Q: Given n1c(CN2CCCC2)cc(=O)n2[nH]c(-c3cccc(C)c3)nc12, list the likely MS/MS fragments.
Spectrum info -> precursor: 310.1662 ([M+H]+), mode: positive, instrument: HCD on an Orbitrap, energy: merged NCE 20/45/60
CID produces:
m/z (Th) & RelativeIntensity \\
70.065 & 0.051 \\
84.080 & 0.103 \\
96.055 & 0.040 \\
108.080 & 0.169 \\
118.065 & 0.047 \\
136.075 & 0.063 \\
175.098 & 0.052 \\
211.098 & 0.076 \\
213.113 & 0.112 \\
239.092 & 0.075 \\
241.108 & 0.047 \\
310.166 & 1.000 \\
